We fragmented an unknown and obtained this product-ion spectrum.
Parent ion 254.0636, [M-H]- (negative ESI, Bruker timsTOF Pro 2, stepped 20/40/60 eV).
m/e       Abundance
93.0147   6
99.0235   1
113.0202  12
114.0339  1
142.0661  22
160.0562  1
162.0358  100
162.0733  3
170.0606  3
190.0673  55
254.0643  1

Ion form [M-H]-; neutral M computed as 254.0636 + 1.0073 = 255.0709.
Mass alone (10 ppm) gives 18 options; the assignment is C12H11F2NO3, error +0.7 ppm, RDBE 7.
Fragment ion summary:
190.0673 C11H9FNO-, loss of CHFO2
162.0358 C9H5FNO-, loss of C3H5FO2
113.0202 C6H3F2-, loss of C6H7NO3
93.0147 C6H2F-, loss of C6H8FNO3
Spectrum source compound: O=C(O)C1CCCN1C(=O)c1cccc(F)c1F, C12H11F2NO3.
